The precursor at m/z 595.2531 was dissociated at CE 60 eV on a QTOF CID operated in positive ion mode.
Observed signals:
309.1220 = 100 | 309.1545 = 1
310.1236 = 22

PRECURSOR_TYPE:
[2M+Na]+
What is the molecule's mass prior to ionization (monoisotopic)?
286.1317
Formula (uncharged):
C16H18N2O3
Which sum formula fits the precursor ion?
C32H36N4NaO6+
